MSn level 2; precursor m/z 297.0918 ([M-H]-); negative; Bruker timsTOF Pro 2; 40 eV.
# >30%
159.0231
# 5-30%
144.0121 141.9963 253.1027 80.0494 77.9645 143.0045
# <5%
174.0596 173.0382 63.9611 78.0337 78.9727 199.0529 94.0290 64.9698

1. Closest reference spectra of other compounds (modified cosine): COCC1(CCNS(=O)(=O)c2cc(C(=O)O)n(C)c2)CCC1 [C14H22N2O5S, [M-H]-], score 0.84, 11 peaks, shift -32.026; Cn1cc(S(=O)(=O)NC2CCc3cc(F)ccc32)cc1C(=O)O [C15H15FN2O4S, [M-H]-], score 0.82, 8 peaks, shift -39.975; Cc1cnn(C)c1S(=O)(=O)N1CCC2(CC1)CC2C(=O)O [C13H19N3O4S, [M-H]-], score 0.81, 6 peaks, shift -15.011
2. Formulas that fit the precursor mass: C13H18N2O4S (+1.2 ppm), C8H19ClN6O2S (+4.0 ppm), C16H17F3S (-4.1 ppm), C15H19ClO4 (+6.3 ppm); 45 CHNOPSFCl formulas within 10 ppm
3. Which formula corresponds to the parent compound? C13H18N2O4S
4. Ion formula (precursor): C13H17N2O4S-
5. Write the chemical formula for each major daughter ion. 159.0231 C5H7N2O2S-, 144.0121 C5H6NO2S-, 141.9963 C5H4NO2S-
6. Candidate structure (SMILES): C1(CNS(=O)(=O)c2cc(C(=O)O)n(C)c2)CC=CCC1
7. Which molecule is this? 4-{[(cyclohex-3-en-1-yl)methyl]sulfamoyl}-1-methyl-1H-pyrrole-2-carboxylic acid
